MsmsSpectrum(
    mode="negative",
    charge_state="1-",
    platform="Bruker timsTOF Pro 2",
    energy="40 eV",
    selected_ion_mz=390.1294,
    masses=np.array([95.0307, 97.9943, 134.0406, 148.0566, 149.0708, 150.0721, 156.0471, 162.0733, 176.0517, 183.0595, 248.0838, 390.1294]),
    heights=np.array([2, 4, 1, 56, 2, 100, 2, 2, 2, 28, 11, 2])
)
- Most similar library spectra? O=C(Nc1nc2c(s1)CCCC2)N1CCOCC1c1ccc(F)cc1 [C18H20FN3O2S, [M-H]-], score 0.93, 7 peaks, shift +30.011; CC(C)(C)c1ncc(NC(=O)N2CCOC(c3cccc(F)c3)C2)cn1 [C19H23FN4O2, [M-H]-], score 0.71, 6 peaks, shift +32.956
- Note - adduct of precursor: [M-H]-
- Neutral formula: C19H22FN3O3S
- Assign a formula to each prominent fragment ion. 183.0595 C8H11N2OS-, 150.0721 C9H9FN-, 148.0566 C9H7FN-
- Assigned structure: c1(C2COCCN2C(=O)Nc2ncc(C3CCOCC3)s2)ccc(F)cc1
